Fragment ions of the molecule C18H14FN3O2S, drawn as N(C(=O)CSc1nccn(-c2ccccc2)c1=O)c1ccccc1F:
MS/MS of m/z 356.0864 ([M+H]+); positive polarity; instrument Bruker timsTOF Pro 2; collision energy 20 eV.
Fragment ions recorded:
<mass_to_charge>217.044 219.040 245.039 247.035</mass_to_charge>
<h>388 24 1000 70</h>
<ion>"" "" "C12H9N2O2S+" ""</ion>
